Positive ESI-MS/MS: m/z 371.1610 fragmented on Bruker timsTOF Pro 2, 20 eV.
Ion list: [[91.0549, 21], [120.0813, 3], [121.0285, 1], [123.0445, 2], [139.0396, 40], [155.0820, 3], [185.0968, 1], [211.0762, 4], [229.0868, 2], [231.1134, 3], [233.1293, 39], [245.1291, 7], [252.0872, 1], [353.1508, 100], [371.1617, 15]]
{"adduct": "[M+H]+", "formula": "C20H22N2O5", "groups": "carboxylic acid, amide, lactam, benzene ring, furan", "smiles": "Cc1oc(CN(C)C(=O)C2CC(=O)N(Cc3ccccc3)C2)cc1C(=O)O"}
